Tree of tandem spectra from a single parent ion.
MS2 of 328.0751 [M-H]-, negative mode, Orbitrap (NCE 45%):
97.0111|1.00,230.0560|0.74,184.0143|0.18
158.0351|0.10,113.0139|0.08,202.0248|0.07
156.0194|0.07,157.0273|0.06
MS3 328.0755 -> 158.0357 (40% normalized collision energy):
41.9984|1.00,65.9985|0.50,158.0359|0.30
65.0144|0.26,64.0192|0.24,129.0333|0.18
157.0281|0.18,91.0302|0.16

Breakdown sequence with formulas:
C16H14N3O3S- -(C8H10O2S)-> C8H4N3O-
{"formula": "C16H15N3O3S", "smiles": "CCOC(=O)c1cnn2ccc(NC(=O)c3cc(C)cs3)cc12"}
